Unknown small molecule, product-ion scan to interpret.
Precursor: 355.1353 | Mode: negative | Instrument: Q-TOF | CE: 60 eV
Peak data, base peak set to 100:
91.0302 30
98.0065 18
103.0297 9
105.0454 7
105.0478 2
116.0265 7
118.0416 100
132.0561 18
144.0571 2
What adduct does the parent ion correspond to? [M-H]-. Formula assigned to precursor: C17H19N6OS-. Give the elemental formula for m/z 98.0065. C4H4NS-. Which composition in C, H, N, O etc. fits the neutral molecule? C17H20N6OS. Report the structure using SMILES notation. Cc1csc(C(C)NC(=O)N2CCN(c3ccc(C#N)cn3)CC2)n1.
